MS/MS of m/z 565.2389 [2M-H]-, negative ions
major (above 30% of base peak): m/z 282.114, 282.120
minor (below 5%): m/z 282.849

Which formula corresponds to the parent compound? C14H21NO3S
Which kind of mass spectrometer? Bruker timsTOF Pro 2
Energy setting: 20 eV
Collision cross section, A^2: 238.9
